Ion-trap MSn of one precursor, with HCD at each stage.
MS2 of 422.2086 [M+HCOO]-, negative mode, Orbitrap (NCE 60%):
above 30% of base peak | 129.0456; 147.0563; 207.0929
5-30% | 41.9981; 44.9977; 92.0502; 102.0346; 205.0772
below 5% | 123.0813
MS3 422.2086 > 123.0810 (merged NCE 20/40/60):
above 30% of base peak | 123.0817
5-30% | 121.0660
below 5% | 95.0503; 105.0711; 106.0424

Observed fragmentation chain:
C24H28N3O4- -(C16H17N3O3)-> C8H11O-
Formula: C23H27N3O2
Smiles: O=C(NC1CCCCCC1CO)C(c1ccccc1)n1cnc2ccccc21
